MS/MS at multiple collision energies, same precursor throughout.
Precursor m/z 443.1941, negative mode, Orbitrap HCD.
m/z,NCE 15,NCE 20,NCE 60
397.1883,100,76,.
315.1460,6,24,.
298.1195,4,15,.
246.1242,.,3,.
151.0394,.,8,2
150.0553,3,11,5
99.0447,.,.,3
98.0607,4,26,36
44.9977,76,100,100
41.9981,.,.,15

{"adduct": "[M+HCOO]-", "fragments": "397.1883 C21H25N4O4-, 315.1460 C16H19N4O3-, 298.1195 C16H16N3O3-, 150.0553 C8H8NO2-, 98.0607 C5H8NO-, 41.9981 CNO-", "formula": "C21H26N4O4", "smiles": "COc1cccc(C(=O)NCC(=O)N2CCCCC2c2nnc(C3CCC3)o2)c1"}
